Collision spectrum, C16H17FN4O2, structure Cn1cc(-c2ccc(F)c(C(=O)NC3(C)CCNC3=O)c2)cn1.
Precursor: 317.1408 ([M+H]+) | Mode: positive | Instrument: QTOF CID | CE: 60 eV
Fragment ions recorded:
+++ over 30%: 107.030	134.041	148.057	160.044 | ++ 5 to 30%: 98.061	101.039	120.038	121.046	128.050	132.038	133.034	146.041	147.048	155.061	158.041	173.052	174.059	175.067	203.062
CCS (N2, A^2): 176.9
